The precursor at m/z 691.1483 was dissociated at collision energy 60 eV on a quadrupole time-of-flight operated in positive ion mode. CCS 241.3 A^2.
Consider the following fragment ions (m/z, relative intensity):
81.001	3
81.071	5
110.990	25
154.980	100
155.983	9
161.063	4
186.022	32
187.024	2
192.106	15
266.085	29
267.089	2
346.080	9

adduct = [2M+H]+
neutral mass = 345.0705
precursor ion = C28H39N2O10S4+
formula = C14H19NO5S2
groups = carboxylic acid; amide; sulfone; thiophene
smiles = CN(C(=O)c1ccc(C(=O)O)s1)C1CCCCC1S(C)(=O)=O
